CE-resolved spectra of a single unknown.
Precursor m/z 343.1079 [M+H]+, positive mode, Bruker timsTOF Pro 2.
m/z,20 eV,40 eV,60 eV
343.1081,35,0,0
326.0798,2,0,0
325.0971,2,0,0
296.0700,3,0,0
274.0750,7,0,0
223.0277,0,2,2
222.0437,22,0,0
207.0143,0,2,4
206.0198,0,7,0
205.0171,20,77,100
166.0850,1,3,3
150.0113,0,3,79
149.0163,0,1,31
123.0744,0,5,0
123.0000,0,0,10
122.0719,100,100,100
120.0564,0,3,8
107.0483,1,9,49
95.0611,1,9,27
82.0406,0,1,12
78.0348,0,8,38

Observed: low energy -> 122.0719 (C6H8N3+) base peak; high energy -> 205.0171 (C10H6ClN2O+) base peak.
FORMULA: C16H15ClN6O
SMILES: c1ccc(-c2cc(C(=O)NC3(c4nnc[nH]4)CCC3)n[nH]2)c(Cl)c1
